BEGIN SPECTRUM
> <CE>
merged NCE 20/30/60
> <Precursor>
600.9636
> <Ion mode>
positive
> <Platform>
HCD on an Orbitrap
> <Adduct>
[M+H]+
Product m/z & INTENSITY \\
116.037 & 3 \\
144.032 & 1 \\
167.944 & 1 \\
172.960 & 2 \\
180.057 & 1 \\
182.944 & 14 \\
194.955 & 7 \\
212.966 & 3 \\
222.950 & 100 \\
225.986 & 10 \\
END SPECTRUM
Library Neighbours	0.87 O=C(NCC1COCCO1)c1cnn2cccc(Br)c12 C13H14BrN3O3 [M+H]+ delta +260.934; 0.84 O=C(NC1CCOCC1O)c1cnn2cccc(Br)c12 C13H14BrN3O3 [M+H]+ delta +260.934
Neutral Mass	599.9563
Formula	C25H19Br2ClN4O2
Fragments	225.986 C9H9BrNO+; 222.950 C8H4BrN2O+; 194.955 C7H4BrN2+; 182.944 C7H4BrO+; 116.037 C7H4N2+
Groups	amide, benzene ring, pyridine, piperazine, pyrazole, aryl chloride, aryl bromide
Name	eIF4A3-IN-2
Smiles	O=C(c1cnn2cc(Br)ccc12)N1CCN(C(=O)c2ccc(Br)cc2)C(c2ccc(Cl)cc2)C1
